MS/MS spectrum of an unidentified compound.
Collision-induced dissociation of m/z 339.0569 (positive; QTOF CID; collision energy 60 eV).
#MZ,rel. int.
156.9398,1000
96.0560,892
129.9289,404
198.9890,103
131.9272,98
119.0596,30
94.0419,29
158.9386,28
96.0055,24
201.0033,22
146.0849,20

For [M+H]+ the neutral molecule weighs 339.0569 - 1.0073 = 338.0496.
Elemental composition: C12H15BrN6O, +1.6 ppm, RDBE 8.
Diagnostic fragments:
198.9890 C7H8BrN2+, loss of C5H8N4O
156.9398 C4H2BrN2+, loss of C8H14N4O
119.0596 C7H7N2+, loss of C5H9BrN4O
96.0560 C4H6N3+, loss of C8H10BrN3O
Here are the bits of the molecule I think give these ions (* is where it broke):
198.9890 *c1nc(C(C)C)ncc1Br
156.9398 *c1ncc(Br)c(*)n1
119.0596 *c1cnc(C(C)C)nc1*
96.0560 *C(C)c1nc[nH]n1
The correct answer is 5-bromo-2-(propan-2-yl)-N-[1-(1H-1,2,4-triazol-3-yl)ethyl]pyrimidine-4-carboxamide, C12H15BrN6O, SMILES c1nc(C(C)NC(=O)c2nc(C(C)C)ncc2Br)n[nH]1.
Note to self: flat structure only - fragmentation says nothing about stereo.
